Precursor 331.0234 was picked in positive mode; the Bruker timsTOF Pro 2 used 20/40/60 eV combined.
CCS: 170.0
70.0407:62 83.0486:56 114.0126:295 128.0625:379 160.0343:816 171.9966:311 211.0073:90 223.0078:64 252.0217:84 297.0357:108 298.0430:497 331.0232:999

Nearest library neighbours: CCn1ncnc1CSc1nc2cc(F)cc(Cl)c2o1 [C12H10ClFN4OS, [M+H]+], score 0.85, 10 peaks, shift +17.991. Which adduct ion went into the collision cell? [M+H]+. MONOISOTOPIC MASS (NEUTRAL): 330.0154. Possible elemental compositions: C9H12F2N2O5S2 (+1.7 ppm), C12H9ClF2N4OS (+2.3 ppm), C14H7ClF4N2O (-6.6 ppm), C10H3ClN10O2 (+9.8 ppm); 112 CHNOPSFCl formulas within 10 ppm. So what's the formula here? C12H9ClF2N4OS. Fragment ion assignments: 160.0343 C5H7FN3S+, 114.0126 C3H4N3S+, 70.0407 C2H4N3+. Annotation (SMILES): FCCn1ncnc1CSc1nc2cc(F)cc(Cl)c2o1. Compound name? 7-chloro-5-fluoro-2-({[1-(2-fluoroethyl)-1H-1,2,4-triazol-5-yl]methyl}sulfanyl)-1,3-benzoxazole.
